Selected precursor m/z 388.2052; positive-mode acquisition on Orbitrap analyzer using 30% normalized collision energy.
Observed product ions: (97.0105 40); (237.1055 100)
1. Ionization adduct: [M+H]+
2. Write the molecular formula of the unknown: C21H29N3O2S
3. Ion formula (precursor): C21H30N3O2S+
4. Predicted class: Phenol ethers / Anisoles
5. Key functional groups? methoxy; tertiary amine; urea; benzene ring; piperidine; thiophene
6. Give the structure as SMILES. COc1ccc(CCNC(=O)NCC2CCN(Cc3ccsc3)CC2)cc1
